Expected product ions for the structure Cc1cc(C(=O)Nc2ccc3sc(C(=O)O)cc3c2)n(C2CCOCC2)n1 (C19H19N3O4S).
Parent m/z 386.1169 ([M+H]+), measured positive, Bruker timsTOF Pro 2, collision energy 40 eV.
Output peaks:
95.0612;6% [C5H7N2+] 109.0404;100% [C5H5N2O+] 148.0223;7% [C8H6NS+] 176.0169;42% [C9H6NOS+] 188.0171;2% [C10H6NOS+] 206.0274;3% [C10H8NO2S+] 232.0075;6% 284.0502;4% [C14H10N3O2S+] 314.0599;2% [C15H12N3O3S+]
Collision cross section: 200.8
